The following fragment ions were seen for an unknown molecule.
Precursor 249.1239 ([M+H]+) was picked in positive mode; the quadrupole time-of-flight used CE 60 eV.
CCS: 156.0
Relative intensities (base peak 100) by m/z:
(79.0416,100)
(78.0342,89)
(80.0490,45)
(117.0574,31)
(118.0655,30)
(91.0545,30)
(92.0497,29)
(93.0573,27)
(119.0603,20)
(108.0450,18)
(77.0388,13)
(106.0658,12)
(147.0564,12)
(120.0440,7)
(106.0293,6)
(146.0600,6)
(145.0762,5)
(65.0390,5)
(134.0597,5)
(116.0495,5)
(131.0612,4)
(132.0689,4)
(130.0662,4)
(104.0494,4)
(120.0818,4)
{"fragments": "118.0655 C8H8N+, 117.0574 C8H7N+, 80.0490 C5H6N+, 79.0416 C5H5N+, 78.0342 C5H4N+", "formula": "C13H16N2O3", "rdbe": "7", "smiles": "C1(N(CC(C)C(=O)O)C(=O)c2cccnc2)CC1"}
